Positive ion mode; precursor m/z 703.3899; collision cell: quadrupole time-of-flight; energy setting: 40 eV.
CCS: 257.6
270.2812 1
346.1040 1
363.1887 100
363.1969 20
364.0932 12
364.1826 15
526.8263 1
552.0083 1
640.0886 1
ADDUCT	[2M+Na]+
FORMULA	C18H24N6O
